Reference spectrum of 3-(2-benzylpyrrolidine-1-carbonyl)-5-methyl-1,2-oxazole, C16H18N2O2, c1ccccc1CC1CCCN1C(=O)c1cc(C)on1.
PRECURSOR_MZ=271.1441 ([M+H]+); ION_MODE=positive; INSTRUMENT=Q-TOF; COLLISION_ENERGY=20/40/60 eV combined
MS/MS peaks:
Big peaks, over 30%: [91.054; 110.024; 139.051; 145.102]
Mid-size peaks, 5 to 30%: [96.045; 105.070; 115.055; 117.070; 127.051; 128.059; 271.145]
Small peaks, up to 5%: [65.039; 129.070; 130.078; 143.086; 179.082]
